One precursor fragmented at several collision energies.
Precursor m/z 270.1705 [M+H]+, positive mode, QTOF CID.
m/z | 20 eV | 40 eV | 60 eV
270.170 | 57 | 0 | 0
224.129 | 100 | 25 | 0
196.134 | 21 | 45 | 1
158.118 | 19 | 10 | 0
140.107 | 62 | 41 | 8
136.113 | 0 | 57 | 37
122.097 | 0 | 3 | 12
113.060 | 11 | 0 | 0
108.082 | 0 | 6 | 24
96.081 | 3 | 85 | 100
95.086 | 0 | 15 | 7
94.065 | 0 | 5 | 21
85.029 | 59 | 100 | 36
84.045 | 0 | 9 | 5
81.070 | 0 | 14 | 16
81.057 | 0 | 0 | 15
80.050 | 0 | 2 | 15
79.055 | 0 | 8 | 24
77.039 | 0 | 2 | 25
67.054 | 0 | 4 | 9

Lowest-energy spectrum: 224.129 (C12H18NO3+) on top. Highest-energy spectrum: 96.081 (C6H10N+) on top.
Fragments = 224.129 C12H18NO3+; 196.134 C11H18NO2+; 158.118 C8H16NO2+; 140.107 C8H14NO+; 136.113 C9H14N+; 122.097 C8H12N+; 113.060 C6H9O2+; 108.082 C7H10N+
Formula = C14H23NO4
Smiles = CCOC1CC1C(=O)N1CCCC(CCC(=O)O)C1
